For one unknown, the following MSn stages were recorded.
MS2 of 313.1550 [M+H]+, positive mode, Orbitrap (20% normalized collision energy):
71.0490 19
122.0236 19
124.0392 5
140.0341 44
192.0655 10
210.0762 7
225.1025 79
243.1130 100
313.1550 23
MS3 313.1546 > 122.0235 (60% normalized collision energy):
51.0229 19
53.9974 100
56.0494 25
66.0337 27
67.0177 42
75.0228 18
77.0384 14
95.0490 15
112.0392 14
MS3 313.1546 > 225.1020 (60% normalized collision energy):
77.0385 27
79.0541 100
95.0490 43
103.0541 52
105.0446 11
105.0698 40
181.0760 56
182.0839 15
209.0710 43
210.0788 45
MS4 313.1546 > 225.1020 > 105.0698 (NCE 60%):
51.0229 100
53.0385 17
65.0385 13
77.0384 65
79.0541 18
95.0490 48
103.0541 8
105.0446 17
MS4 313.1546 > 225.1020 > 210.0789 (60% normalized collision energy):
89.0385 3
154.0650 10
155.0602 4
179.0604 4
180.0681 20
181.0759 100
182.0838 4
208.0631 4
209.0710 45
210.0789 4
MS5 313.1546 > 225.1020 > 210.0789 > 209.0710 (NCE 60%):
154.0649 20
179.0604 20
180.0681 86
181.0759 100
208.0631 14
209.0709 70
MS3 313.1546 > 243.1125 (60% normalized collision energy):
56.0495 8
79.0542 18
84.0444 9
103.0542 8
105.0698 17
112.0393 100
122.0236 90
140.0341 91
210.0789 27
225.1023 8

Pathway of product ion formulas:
C18H21N2O3+ -(C12H17NO)-> C6H4NO2+
C18H21N2O3+ -(C4H8O2)-> C14H13N2O+ -(C6H4N2O)-> C8H9+
C18H21N2O3+ -(C4H8O2)-> C14H13N2O+ -(CH3)-> C13H10N2O+ -(H)-> C13H9N2O+
C18H21N2O3+ -(C4H6O)-> C14H15N2O2+
1. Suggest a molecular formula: C18H20N2O3
2. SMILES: Cc1ccc(NC(=O)c2cccnc2OC2CCOC2)cc1C
